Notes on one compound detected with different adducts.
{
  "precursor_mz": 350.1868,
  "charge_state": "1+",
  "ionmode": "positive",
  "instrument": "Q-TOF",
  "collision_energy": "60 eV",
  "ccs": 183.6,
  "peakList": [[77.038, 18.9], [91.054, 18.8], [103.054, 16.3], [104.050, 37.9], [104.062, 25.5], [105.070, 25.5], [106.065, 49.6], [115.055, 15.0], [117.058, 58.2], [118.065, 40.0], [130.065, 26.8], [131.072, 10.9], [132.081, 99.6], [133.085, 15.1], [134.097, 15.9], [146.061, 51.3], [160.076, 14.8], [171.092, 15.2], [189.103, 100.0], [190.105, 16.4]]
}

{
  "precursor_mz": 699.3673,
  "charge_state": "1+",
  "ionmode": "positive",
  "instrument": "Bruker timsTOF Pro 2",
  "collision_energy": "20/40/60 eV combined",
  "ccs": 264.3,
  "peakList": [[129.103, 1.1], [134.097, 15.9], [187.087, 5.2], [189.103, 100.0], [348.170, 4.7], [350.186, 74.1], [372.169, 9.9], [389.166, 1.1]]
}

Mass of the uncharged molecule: 349.1795 from 350.1868 as [M+H]+; 349.1800 from 699.3673 as [2M+H]+.
Formula	C21H23N3O2
Fragments	from the [M+H]+ precursor, 189.103 C11H13N2O+, 146.061 C9H8NO+, 132.081 C9H10N+, 117.058 C8H7N+, 106.065 C7H8N+
Smiles	CN1CCc2ccc(NCC(=O)N3CCCc4ccccc43)cc2C1=O
